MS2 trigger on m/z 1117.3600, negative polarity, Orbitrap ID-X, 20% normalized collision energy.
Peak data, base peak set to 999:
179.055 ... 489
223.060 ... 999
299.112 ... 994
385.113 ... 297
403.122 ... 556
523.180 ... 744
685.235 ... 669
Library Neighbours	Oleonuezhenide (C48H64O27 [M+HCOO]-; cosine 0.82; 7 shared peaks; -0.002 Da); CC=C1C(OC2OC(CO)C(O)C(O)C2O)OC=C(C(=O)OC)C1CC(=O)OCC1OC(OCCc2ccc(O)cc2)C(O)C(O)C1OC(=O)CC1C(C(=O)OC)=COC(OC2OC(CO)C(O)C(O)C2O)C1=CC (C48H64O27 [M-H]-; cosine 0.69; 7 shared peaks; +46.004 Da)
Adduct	[M+HCOO]-
Formula	C48H64O27
Fragments	685.235 C31H41O17-; 523.180 C25H31O12-; 299.112 C14H19O7-
Class	Lipids and lipid-like molecules > Saccharolipids
Np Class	Terpenoids / Monoterpenoids
Smiles	CC=C1C(OC2OC(CO)C(O)C(O)C2O)OC=C(C(=O)OC)C1CC(=O)OCC1OC(OCCc2ccc(OC(=O)CC3C(C(=O)OC)=COC(OC4OC(CO)C(O)C(O)C4O)C3=CC)cc2)C(O)C(O)C1O
Name	GI-3
Reported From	Ligustrum lucidum, Fraxinus excelsior and others
